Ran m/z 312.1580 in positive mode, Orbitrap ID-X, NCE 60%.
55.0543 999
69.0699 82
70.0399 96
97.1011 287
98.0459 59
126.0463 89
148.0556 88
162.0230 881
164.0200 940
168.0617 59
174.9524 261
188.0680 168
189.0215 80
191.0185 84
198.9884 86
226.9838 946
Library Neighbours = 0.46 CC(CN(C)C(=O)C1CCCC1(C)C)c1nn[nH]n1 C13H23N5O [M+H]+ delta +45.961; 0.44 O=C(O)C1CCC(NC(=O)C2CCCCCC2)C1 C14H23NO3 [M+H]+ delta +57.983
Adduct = [M+H-H2O]+
Candidate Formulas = C20H24FNS (-0.2 ppm), C17H22F3NO2 (+3.1 ppm), C15H19N7O2 (+3.8 ppm); 18 CHNOPSFCl formulas within 5 ppm
Formula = C17H22F3NO2
Fragments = 188.0680 C9H9F3N+; 97.1011 C7H13+; 55.0543 C4H7+
Smiles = FC(F)(F)c1ccc(C(O)CNC(=O)CC2CCCCC2)cc1
